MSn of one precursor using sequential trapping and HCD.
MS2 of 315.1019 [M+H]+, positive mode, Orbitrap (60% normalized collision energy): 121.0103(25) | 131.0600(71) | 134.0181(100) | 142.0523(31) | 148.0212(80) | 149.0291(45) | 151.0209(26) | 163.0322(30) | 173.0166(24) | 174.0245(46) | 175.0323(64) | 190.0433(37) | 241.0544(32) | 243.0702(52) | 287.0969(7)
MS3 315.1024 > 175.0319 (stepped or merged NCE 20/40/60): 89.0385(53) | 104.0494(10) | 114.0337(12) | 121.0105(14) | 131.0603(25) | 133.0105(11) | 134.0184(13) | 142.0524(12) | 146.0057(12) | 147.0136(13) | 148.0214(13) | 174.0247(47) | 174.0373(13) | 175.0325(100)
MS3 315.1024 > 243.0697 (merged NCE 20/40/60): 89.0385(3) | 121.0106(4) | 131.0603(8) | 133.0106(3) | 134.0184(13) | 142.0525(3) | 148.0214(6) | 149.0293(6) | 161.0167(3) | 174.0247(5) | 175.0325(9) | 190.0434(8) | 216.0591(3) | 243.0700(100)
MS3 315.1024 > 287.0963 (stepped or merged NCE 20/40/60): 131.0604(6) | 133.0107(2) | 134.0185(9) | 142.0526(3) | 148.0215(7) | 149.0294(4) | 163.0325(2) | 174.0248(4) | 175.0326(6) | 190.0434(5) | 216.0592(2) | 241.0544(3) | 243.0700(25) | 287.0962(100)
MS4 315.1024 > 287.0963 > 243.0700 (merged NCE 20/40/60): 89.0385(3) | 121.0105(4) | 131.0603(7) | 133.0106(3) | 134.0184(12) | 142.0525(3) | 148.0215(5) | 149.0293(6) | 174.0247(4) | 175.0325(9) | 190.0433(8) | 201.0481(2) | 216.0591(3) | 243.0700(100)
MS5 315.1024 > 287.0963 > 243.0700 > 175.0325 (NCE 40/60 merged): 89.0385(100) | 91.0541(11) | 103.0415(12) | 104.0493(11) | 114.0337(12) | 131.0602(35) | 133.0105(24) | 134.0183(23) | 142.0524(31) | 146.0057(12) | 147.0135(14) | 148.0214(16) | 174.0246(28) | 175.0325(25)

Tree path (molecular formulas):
C14H15N6OS+ -(C5H8N4O)-> C9H7N2S+
C14H15N6OS+ -(N2)-> C14H15N4OS+
Which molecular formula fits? C14H14N6OS
Top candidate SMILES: c1cc(-c2csc(N3CCOCC3)n2)cc(-n2cnnn2)c1
